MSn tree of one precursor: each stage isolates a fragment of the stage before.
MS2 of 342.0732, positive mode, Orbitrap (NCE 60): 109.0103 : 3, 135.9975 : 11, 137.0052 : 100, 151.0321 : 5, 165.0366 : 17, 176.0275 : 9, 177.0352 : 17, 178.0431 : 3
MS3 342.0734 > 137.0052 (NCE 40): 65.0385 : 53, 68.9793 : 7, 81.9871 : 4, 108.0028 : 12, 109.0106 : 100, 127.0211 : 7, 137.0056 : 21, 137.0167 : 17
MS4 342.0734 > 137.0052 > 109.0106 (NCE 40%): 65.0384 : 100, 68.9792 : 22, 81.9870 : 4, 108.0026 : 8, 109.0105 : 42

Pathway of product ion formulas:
C17H16N3OS2+ -(C10H11N3S)-> C7H5OS+ -(CO)-> C6H5S+
{"adduct": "[M+H]+", "formula": "C17H15N3OS2", "smiles": "c1(SCC)ccc(C(=O)Nc2nc(-c3cccnc3)cs2)cc1", "name": "4-(ethylthio)-N-(4-(pyridin-3-yl)thiazol-2-yl)benzamide"}
